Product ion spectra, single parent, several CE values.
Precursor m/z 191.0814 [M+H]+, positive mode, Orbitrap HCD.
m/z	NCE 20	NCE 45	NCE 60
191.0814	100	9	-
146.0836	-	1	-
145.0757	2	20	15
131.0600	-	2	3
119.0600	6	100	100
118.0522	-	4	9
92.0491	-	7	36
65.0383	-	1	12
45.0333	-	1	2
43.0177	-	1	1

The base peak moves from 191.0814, C10H11N2O2+, at the lowest energy to 119.0600, C7H7N2+, at the highest.
{"fragments": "145.0757 C9H9N2+; 119.0600 C7H7N2+", "formula": "C10H10N2O2", "smiles": "CC(C(=O)O)n1cnc2ccccc21"}
